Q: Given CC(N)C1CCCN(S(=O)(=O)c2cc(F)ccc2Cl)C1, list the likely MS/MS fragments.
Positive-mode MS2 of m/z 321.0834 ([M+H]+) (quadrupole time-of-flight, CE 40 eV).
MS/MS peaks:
high	192.952 [C6H3ClFO2S+],156.997,128.990 [C6H3ClF+]
mid	235.995 [C8H8ClFNO2S+],110.097 [C7H12N+]
low	304.057 [C13H16ClFNO2S+],262.011 [C10H10ClFNO2S+],221.980 [C7H6ClFNO2S+],176.957 [C6H3ClFOS+],144.985,96.082 [C6H10N+],83.086 [C6H11+],82.065 [C5H8N+]
CCS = 166.1
